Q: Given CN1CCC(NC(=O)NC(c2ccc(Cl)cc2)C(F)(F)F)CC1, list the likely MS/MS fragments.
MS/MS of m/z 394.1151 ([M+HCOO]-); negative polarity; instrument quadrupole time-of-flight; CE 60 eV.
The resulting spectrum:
68.9954 352
75.9999 448
111.0011 624
135.9956 571
168.0020 999
209.9987 393
213.9866 248
245.0490 221
CCS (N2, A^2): 189.8
